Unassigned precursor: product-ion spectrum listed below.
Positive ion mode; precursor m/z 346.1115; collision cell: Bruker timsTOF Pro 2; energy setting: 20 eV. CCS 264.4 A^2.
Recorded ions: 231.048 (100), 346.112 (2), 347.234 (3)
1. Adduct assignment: [M+H]+
2. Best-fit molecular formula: C18H19NO4S
3. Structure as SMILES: COc1ccc(-c2cc(C(=O)N3CCCC3C(=O)O)sc2C)cc1
4. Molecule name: (2R)-1-[4-(4-methoxyphenyl)-5-methylthiophene-2-carbonyl]pyrrolidine-2-carboxylic acid
